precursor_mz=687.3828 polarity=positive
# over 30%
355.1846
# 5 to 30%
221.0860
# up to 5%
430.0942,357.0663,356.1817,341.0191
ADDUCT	[2M+Na]+
FORMULA	C16H24N6O2
INSTRUMENT	Bruker timsTOF Pro 2
COLLISION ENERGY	40 eV
CCS	244.4
